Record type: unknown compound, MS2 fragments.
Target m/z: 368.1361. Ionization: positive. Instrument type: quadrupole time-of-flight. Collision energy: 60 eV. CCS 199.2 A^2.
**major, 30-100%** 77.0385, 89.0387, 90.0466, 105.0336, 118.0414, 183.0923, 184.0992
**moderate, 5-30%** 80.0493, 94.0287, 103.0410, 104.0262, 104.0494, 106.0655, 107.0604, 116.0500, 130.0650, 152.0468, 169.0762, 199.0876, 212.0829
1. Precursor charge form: [M+H]+
2. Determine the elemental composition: C18H17N5O4
3. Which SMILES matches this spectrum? Cc1nn(Cc2ccc(C(=O)Nc3ncccc3O)cc2)c(C)c1[N+](=O)[O-]
4. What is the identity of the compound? 4-[(3,5-dimethyl-4-nitro-1H-pyrazol-1-yl)methyl]-N-(3-hydroxypyridin-2-yl)benzamide
